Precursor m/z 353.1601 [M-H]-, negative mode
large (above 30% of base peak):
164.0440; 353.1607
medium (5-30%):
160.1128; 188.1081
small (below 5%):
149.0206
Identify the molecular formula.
C17H21F3N4O
Tentative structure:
c1ccc(CC(C)C)c(CNC(=O)Nc2cn(C)nc2C(F)(F)F)c1
Which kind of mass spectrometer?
Bruker timsTOF Pro 2
Which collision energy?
20 eV
CCS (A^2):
184.1
